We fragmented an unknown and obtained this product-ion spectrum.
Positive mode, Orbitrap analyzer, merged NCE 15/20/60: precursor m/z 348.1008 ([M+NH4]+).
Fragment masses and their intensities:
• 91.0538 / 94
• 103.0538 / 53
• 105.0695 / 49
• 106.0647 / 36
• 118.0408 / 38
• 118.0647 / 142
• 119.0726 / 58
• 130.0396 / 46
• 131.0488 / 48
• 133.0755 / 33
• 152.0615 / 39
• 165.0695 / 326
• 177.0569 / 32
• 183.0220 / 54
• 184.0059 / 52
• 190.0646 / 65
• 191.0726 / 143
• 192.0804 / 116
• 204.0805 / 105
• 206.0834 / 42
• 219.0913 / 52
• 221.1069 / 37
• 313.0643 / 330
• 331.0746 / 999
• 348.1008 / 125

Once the [M+NH4]+ adduct is accounted for, M = 348.1008 - 18.0338 = 330.0670 Da.
Mass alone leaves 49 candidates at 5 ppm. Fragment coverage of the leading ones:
C16H14N2O4S -1.4 ppm, 98%
C14H8F2N6O2 -2.1 ppm, 89%
C15H12FN4O2P -3.7 ppm, 98%
Candidate C16H14N2O4S preferred (-1.4 ppm, RDBE 11); candidates such as C15H12FN4O2P achieve the same coverage only with more heteroatom kinds.
What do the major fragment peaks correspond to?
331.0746 C16H15N2O4S+, loss of ammonia from the adduct (H3N)
313.0643 C16H13N2O3S+, loss of H5NO
183.0220 C7H7N2O2S+, loss of C9H11NO2
131.0488 C9H7O+, loss of C7H11N3O3S
119.0726 C8H9N+, loss of C8H9N2O4S
118.0647 C8H8N+, loss of C8H10N2O4S
105.0695 C8H9+, loss of C8H9N3O4S
103.0538 C8H7+, loss of C8H11N3O4S
91.0538 C7H7+, loss of C9H11N3O4S; benzyl/tropylium
Fragments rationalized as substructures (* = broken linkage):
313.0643 *C(=O)c1cccc(CCNS(=O)(=O)c2ccccc2C#N)c1
183.0220 *NS(=O)(=O)c1ccccc1C#N
131.0488 *CCc1cccc(C(*)=O)c1
119.0726 *NCCc1cccc(*)c1
The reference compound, N#Cc1ccccc1S(=O)(=O)NCCc1cccc(C(=O)O)c1, has the formula C16H14N2O4S.
